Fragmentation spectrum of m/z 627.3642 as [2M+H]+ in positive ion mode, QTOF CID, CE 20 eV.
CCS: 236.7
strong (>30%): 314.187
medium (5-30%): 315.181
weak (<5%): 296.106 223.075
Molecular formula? C18H23N3O2. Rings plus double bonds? 9. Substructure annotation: methoxy, urea, benzene ring, pyridine. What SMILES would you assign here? COc1ccc(CNC(=O)NC(c2ccccc2)C(C)C)cn1.
